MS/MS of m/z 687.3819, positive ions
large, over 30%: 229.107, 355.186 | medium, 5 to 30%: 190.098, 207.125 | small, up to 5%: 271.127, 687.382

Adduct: [2M+Na]+
Formula: C16H24N6O2
Fragments: 355.186 C16H24N6NaO2+, 229.107 C10H14N4NaO+, 207.125 C10H15N4O+
Smiles: CCCCc1nc(CN2CCCC(c3cc(C(N)=O)[nH]n3)C2)no1
Instrument: Bruker timsTOF Pro 2
Collision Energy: 20/40/60 eV combined
Ccs: 253.2
